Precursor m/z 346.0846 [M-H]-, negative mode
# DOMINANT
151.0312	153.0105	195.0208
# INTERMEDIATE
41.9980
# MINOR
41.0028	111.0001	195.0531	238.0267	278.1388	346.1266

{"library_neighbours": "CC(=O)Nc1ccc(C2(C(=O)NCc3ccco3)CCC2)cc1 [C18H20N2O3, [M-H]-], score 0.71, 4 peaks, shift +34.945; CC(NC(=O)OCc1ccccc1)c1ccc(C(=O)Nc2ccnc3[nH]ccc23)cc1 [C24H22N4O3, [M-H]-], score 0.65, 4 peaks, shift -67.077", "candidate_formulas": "C18H18ClNO4 (-1.6 ppm), C11H15ClFN7O3 (+2.8 ppm), C10H18N7O3PS (-3.1 ppm), C13H21ClF3NO2S (-4.3 ppm), C12H23Cl2NO6 (+4.7 ppm); 44 CHNOPSFCl formulas within 5 ppm", "formula": "C18H18ClNO4", "precursor_ion": "C18H17ClNO4-", "fragments": "238.0267 C11H9ClNO3-, 195.0208 C10H8ClO2-, 153.0105 C8H6ClO-, 151.0312 C9H8Cl-, 41.9980 CNO-", "diagnostic_ions": "41.9980 = cyanate", "smiles": "O=C(O)CC(CNC(=O)OCc1ccccc1)c1ccc(Cl)cc1", "instrument": "Orbitrap ID-X", "collision_energy": "20% (normalized)"}
